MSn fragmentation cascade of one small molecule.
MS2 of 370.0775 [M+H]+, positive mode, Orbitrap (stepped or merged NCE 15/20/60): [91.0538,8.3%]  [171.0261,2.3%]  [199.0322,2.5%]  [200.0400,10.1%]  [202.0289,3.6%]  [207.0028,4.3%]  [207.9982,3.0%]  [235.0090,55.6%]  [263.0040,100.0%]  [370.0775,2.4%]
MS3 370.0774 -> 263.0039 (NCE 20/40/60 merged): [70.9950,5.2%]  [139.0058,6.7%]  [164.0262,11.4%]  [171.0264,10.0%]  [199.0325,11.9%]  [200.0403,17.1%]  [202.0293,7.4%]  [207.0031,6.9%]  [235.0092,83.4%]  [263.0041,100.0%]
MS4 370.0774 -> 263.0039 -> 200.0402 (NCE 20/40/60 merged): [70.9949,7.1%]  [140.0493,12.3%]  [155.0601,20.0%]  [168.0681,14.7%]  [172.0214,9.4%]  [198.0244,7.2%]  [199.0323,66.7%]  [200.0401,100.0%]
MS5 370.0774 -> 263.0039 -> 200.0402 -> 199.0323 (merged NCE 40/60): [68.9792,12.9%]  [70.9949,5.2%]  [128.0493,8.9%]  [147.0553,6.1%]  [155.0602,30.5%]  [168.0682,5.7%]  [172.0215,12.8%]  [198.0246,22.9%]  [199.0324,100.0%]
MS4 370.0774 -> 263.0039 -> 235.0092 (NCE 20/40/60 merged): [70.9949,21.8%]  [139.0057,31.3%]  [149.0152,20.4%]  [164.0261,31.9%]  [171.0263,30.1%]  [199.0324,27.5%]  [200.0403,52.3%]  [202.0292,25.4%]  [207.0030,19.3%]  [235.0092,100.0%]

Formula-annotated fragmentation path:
C19H17ClN3OS+ -(C7H9N)-> C12H8ClN2OS+ -(CClO)-> C11H8N2S+ -(H)-> C11H7N2S+
C19H17ClN3OS+ -(C7H9N)-> C12H8ClN2OS+ -(CO)-> C11H8ClN2S+
1. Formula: C19H16ClN3OS
2. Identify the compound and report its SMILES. O=C(CSc1ccc(-c2ccc(Cl)cc2)nn1)NCc1ccccc1
